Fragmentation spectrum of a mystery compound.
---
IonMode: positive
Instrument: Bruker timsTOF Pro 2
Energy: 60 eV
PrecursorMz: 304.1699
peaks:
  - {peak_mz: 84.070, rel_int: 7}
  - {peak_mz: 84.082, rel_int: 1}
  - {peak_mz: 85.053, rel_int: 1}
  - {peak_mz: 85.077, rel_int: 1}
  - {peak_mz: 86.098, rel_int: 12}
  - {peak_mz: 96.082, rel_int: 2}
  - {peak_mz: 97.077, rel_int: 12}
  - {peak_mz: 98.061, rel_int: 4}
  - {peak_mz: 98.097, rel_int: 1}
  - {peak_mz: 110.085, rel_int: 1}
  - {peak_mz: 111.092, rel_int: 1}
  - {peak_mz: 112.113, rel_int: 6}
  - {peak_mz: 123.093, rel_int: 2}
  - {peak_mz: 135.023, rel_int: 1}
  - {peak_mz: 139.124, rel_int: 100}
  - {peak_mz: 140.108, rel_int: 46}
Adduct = [M+H]+
Formula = C13H25N3O3S
Smiles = O=C1CCCCCN1CCNS(=O)(=O)N1CCCCC1
Name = N-[2-(2-oxoazepan-1-yl)ethyl]piperidine-1-sulfonamide
